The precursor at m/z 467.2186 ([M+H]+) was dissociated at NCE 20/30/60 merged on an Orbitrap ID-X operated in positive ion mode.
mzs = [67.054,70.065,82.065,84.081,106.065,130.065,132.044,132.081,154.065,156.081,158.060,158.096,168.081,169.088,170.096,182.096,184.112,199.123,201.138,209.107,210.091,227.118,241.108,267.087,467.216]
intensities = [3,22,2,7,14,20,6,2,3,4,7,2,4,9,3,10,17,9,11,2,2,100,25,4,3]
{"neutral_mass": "466.2117", "precursor_ion": "C27H27N6O2+", "fragments": "241.108 C13H13N4O+, 227.118 C14H15N2O+, 201.138 C13H17N2+, 184.112 C13H14N+, 182.096 C13H12N+, 130.065 C9H8N+, 106.065 C7H8N+, 70.065 C4H8N+", "diagnostic_ions": "84.081 = tetrahydropyridinium (piperidine type)", "formula": "C27H26N6O2", "rdbe": "18", "groups": "urea, benzene ring, pyridine, indole, piperidine", "smiles": "O=C(Nc1cccc(Cn2nc3ccccn3c2=O)c1)N1CCCC(c2cc3ccccc3[nH]2)C1"}
